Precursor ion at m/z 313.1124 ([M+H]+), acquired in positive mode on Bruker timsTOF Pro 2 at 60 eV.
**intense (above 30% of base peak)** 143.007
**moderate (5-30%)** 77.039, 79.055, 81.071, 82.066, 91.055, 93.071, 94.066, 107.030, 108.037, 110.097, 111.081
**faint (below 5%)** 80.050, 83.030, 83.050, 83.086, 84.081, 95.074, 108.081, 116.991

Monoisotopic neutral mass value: 312.1041. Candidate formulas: C15H18ClFN2O2 (+3.3 ppm), C18H17ClN2O (+7.0 ppm), C13H20N4OS2 (-8.7 ppm); 51 CHNOPSFCl formulas within 10 ppm. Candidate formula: C15H18ClFN2O2. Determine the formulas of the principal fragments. 143.007 C7H5ClF+; 111.081 C7H11O+; 91.055 C7H7+; 81.071 C6H9+; 77.039 C6H5+. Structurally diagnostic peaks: 91.055 = benzyl/tropylium, 77.039 = phenyl. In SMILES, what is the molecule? O=C(NCc1c(F)cccc1Cl)NC1CC12CCOCC2.
